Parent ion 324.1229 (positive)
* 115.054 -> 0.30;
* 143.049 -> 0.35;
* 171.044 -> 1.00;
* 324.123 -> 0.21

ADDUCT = [M+H]+
CANDIDATE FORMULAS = C19H17NO4 (-0.4 ppm), C13H18N5O3P (+2.8 ppm), C13H23Cl2N3O2 (-3.4 ppm); 28 CHNOPSFCl formulas within 5 ppm
FORMULA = C19H17NO4
FRAGMENTS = 171.044 C11H7O2+; 143.049 C10H7O+; 115.054 C9H7+
SMILES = COc1ccc(NC(=O)C2=Cc3ccccc3OC=C2)c(OC)c1
NAME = N-(2,4-dimethoxyphenyl)-1-benzoxepine-4-carboxamide
INSTRUMENT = Orbitrap ID-X
COLLISION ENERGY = NCE 15/20/30/60 merged
